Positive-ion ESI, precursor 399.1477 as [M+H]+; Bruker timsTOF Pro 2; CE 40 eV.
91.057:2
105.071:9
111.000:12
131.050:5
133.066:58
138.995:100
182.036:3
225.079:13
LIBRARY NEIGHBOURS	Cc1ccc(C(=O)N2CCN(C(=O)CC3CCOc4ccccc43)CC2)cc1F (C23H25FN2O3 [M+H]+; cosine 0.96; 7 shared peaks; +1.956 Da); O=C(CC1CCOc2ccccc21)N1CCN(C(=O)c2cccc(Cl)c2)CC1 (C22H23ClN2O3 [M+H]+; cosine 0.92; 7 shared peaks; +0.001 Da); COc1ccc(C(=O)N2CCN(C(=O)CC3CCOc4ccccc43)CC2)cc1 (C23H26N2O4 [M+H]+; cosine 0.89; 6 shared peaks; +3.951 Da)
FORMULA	C22H23ClN2O3
SMILES	O=C(CC1CCOc2ccccc21)N1CCN(C(=O)c2ccc(Cl)cc2)CC1
